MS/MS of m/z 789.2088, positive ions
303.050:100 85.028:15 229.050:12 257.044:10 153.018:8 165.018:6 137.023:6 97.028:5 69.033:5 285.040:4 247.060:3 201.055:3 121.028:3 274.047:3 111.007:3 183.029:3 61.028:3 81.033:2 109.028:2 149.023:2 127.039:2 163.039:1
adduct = [M+H]+
formula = C33H40O22
precursor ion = C33H41O22+
fragments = 303.050 C15H11O7+; 257.044 C14H9O5+; 165.018 C8H5O4+; 153.018 C7H5O4+; 137.023 C7H5O3+; 97.028 C5H5O2+; 85.028 C4H5O2+; 69.033 C4H5O+
np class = Shikimates and Phenylpropanoids > Flavonoids
groups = phenol; alcohol; glycoside; benzene ring
smiles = O=c1c(OC2OC(CO)C(O)C(O)C2OC2OC(CO)C(O)C(O)C2OC2OC(CO)C(O)C(O)C2O)c(-c2ccc(O)c(O)c2)oc2cc(O)cc(O)c12
main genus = Pisum
instrument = Orbitrap ID-X
collision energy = NCE 60%
